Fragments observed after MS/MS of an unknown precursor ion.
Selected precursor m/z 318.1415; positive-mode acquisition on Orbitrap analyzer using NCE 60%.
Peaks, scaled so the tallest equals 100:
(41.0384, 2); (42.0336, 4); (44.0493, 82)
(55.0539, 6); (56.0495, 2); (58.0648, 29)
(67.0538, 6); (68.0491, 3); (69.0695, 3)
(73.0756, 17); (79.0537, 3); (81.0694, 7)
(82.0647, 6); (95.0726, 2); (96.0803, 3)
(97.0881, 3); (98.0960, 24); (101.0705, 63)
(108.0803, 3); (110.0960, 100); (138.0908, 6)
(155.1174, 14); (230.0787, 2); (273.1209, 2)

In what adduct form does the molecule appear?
[M+H]+
What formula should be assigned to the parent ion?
C14H19F3N3O2+
Chemical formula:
C14H18F3N3O2
How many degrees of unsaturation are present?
6
Functional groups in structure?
amide, tertiary amine, pyridine, piperidine, trifluoromethyl
Which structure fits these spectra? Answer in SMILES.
NC(=O)CN1CCCC(COc2ncccc2C(F)(F)F)C1
